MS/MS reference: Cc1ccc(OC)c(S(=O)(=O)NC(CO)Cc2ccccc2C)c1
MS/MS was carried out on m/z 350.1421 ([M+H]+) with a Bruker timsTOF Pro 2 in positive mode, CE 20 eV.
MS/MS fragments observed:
91.0550	2	C7H7+
93.0706	3	C7H9+
105.0704	21	C8H9+
131.0860	35	C10H11+
137.0605	3
185.0273	100	C8H9O3S+
202.0537	8	C8H12NO3S+
